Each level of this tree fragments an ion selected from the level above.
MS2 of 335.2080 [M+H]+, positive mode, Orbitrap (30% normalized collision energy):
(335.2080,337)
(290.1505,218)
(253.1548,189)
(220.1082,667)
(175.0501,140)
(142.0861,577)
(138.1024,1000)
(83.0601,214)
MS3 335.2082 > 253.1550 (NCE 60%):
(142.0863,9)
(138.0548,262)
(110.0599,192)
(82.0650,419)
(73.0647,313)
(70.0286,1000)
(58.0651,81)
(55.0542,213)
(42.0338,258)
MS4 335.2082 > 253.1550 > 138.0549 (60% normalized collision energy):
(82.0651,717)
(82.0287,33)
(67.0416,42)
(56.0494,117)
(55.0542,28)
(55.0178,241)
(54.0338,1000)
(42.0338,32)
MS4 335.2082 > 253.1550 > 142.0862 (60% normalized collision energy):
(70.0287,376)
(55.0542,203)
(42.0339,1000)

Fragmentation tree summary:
C17H27N4O3+ -(C4H6N2)-> C13H21N2O3+ -(C6H13NO)-> C7H8NO2+
C17H27N4O3+ -(C4H6N2)-> C13H21N2O3+ -(C6H9NO)-> C7H12NO2+
Q: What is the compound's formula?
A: C17H26N4O3
Q: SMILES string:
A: CCN1C(=O)CC(C(=O)N2CCOC(C)(C)C2)C1c1nccn1C
